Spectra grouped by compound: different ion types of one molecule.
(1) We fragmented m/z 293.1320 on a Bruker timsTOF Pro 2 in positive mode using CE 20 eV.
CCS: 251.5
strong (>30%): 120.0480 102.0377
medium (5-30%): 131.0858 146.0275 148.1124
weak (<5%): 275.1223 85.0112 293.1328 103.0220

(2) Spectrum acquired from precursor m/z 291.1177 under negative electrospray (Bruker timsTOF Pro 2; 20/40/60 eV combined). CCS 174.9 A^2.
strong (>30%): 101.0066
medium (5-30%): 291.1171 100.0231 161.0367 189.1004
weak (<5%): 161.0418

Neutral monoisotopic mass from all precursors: 292.1247 from 293.1320 as [M+H]+; 292.1250 from 291.1177 as [M-H]-.
Write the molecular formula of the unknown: C15H20N2O2S
Determine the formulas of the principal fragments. from the [M-H]- precursor, 101.0066 C4H5OS-, 100.0231 C4H6NS-
Deduced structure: CC1c2ccccc2CC1NC(=O)NC1CCS(=O)C1
What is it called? rac-3-[(1R,2S)-1-methyl-2,3-dihydro-1H-inden-2-yl]-1-(1-oxo-1lambda4-thiolan-3-yl)urea
